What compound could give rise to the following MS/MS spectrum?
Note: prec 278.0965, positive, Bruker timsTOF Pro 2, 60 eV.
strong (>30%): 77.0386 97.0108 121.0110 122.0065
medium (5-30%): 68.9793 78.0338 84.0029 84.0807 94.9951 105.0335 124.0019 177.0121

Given [M+H]+, one obtains M = 278.0965 - 1.0073 = 277.0892 Da.
Taking C13H15N3O2S from the 31 candidates at 10 ppm (+2.6 ppm error, RDBE 8).
Given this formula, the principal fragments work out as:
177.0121 C8H5N2OS+, loss of C5H11NO
84.0807 C5H10N+, loss of C8H6N2O2S
84.0029 C4H4S+, loss of C9H12N3O2
78.0338 C5H4N+, loss of C8H12N2O2S
Substructure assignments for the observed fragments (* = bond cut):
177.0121 *C(=O)c1cc(-c2cccs2)n[nH]1
84.0807 *CC1CCCN1*
84.0029 *c1cccs1
Spectrum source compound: O=C(c1cc(-c2cccs2)n[nH]1)N1CCCC1CO, C13H15N3O2S.
